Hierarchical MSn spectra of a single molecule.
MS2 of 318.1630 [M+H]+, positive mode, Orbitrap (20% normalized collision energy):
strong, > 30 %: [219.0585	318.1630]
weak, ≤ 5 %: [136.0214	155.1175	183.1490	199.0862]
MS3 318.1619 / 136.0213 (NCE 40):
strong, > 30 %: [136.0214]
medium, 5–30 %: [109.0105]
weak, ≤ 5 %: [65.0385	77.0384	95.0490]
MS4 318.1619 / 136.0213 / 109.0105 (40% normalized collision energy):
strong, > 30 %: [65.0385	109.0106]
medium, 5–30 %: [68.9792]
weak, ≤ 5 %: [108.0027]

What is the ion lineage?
C17H24N3OS+, minus C10H18N2O gives C7H6NS+, minus CHN gives C6H5S+
Formula: C17H23N3OS
Smiles: O=C(NCCCNC1CCCCC1)c1nc2ccccc2s1
